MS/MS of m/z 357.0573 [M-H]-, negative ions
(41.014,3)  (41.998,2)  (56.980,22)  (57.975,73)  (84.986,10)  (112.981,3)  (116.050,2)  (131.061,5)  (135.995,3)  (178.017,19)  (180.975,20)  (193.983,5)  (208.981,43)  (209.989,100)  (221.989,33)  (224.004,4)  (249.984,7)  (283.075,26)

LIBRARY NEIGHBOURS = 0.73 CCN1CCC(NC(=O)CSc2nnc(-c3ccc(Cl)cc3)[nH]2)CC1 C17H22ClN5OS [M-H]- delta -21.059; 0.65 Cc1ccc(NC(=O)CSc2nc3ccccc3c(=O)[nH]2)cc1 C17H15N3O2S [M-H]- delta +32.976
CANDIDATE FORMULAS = C17H15ClN4OS (-2.6 ppm), C14H15FN2O6S (+3.0 ppm), C12H17F2O8P (+4.7 ppm); 73 CHNOPSFCl formulas within 5 ppm
FORMULA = C17H15ClN4OS
PRECURSOR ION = C17H14ClN4OS-
GROUPS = amide; thioether; benzene ring; aryl chloride
SMILES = c1cc(Cl)ccc1-c1nc(SCC(=O)Nc2ccccc2C)n[nH]1
INSTRUMENT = Orbitrap ID-X
COLLISION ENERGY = 60% (normalized)
